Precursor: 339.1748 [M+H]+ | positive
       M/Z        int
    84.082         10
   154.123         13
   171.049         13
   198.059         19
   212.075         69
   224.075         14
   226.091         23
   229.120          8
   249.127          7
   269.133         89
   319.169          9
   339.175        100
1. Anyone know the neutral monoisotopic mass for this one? 338.1667
2. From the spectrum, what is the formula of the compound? C15H20F2N6O
3. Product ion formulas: 269.133 C11H15F2N6+, 226.091 C9H10F2N5+, 224.075 C9H8F2N5+, 212.075 C8H8F2N5+, 198.059 C7H6F2N5+, 171.049 C6H5F2N4+, 154.123 C9H16NO+, 84.082 C5H10N+
4. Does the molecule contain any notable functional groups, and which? amide
5. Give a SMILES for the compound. FC(F)c1nnc2ccc(N3CCCN(C(=O)C(C)C)CC3)nn12
6. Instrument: Bruker timsTOF Pro 2
7. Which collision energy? 40 eV
8. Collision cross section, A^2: 170.8
